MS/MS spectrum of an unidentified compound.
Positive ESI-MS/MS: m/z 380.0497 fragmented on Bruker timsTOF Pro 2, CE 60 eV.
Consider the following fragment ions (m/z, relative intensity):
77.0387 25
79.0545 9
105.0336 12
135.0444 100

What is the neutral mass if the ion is [M+H]+? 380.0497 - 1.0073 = 379.0424 Da.
The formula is C17H18BrNO4 (+1.3 ppm, RDBE 9).
Sub-formulas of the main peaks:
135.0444 C8H7O2+, loss of C9H12BrNO2; methylenedioxybenzyl or methoxybenzoyl
105.0336 C7H5O+, loss of C10H14BrNO3
79.0545 C6H7+, loss of C11H12BrNO4
77.0387 C6H5+, loss of C11H14BrNO4; phenyl
Which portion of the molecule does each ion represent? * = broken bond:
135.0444 *Cc1ccc2c(c1)OCO2
105.0336 *COc1ccc(*)cc1
79.0545 *c1ccc(*)cc1
77.0387 *c1ccc(*)cc1
In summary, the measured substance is C(O)(CNCc1ccc2c(c1)OCO2)COc1ccc(Br)cc1, of composition C17H18BrNO4.
